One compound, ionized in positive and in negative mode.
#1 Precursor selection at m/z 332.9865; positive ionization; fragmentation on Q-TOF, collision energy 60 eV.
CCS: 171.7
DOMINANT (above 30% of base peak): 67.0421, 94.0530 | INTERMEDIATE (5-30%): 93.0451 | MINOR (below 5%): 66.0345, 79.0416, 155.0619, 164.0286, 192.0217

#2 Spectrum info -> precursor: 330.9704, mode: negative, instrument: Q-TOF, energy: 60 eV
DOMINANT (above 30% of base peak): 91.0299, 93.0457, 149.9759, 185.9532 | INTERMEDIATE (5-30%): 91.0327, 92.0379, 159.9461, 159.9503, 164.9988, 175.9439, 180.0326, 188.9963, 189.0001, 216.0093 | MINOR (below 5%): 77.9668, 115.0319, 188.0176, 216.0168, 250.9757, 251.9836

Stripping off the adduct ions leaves 331.9792 from 332.9865 as [M+H]+, 331.9777 from 330.9704 as [M-H]-.
Q: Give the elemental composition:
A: C12H10Cl2N2O3S
Q: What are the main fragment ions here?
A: from the [M+H]+ precursor, 94.0530 C5H6N2+, 93.0451 C5H5N2+
Q: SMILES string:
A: COc1c(S(=O)(=O)Nc2cccnc2)ccc(Cl)c1Cl
